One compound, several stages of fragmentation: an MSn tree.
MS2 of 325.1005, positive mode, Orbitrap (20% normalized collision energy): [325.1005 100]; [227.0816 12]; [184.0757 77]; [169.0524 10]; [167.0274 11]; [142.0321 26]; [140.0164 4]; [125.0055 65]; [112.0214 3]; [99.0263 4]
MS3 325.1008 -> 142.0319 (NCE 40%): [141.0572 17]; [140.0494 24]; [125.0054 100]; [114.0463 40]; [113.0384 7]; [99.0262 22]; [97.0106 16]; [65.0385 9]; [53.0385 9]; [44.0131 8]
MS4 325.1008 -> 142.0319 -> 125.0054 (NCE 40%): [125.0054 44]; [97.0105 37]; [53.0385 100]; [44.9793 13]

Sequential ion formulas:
C18H17N2O2S+ -(C12H9NO)-> C6H8NOS+ -(H3N)-> C6H5OS+
Q: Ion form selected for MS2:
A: [M+H]+
Q: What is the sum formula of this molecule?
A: C18H16N2O2S
Q: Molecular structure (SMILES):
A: COc1ccc(C=NNC(=O)c2sccc2C)c2ccccc12
